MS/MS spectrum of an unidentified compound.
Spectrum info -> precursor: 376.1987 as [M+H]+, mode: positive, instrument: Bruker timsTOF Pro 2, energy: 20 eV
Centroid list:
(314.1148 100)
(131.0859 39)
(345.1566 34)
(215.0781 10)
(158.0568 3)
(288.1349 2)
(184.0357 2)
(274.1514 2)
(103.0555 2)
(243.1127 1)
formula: C18H25N5O4
name: 3-methyl-1-[2-({2-[(methylcarbamoyl)amino]-2-oxoethyl}[(1-phenylcyclopropyl)methyl]amino)acetyl]urea
smiles: CNC(=O)NC(=O)CN(CC(=O)NC(=O)NC)CC1(c2ccccc2)CC1
